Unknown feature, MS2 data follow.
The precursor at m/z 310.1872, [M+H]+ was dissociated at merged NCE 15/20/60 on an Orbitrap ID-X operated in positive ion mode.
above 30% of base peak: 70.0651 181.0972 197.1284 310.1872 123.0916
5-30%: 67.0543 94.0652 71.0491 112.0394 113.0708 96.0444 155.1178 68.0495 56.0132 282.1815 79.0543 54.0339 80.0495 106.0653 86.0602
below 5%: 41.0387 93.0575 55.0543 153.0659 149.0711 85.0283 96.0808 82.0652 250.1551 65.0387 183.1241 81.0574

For [M+H]+ the neutral molecule weighs 310.1872 - 1.0073 = 309.1799.
The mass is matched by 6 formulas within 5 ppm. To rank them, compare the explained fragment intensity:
C14H23N5O3 -0.5 ppm, 100%
C9H24ClN9O +2.2 ppm, 63%
C12H25F2N5S +0.2 ppm, 51%
With C14H23N5O3, the peak at m/z 112.0394 becomes C5H6NO2+; with C9H24ClN9O it stays unassigned.
Consensus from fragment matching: C14H23N5O3 (-0.5 ppm error, RDBE 6).
Subformula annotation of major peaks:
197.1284 C10H17N2O2+, loss of C4H7N3O
181.0972 C9H13N2O2+, loss of C5H11N3O
123.0916 C7H11N2+, loss of C7H13N3O3
70.0651 C4H8N+, loss of C10H16N4O3; pyrrolinium (proline/pyrrolidine immonium)
67.0543 C5H7+, loss of C9H17N5O3
Correct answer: COCc1cn(C2CCN(C(=O)NC3CCOCC3)C2)nn1 with formula C14H23N5O3
